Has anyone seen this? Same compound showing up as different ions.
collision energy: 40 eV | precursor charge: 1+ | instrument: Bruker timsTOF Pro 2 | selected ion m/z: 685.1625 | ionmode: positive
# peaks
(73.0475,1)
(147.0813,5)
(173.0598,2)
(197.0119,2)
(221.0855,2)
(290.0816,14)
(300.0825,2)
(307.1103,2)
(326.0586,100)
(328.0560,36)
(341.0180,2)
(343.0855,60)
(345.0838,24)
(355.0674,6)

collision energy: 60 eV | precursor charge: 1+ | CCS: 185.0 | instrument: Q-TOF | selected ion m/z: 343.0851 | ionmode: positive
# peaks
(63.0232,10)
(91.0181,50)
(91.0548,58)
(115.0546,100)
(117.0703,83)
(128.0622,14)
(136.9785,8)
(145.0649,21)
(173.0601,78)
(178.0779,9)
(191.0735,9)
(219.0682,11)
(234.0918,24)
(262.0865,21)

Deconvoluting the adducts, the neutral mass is 342.0776 from 685.1625 as [2M+H]+, 342.0778 from 343.0851 as [M+H]+.
1. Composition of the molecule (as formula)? C18H15ClN2O3
2. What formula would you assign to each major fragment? from the [2M+H]+ precursor, 326.0586 C18H13ClNO3+, 290.0816 C18H12NO3+, 147.0813 C10H11O+
3. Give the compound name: N-(5-carbamoyl-2-chlorophenyl)-3,7-dimethyl-1-benzofuran-2-carboxamide
4. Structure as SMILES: Cc1c(C(=O)Nc2cc(C(N)=O)ccc2Cl)oc2c(C)cccc12
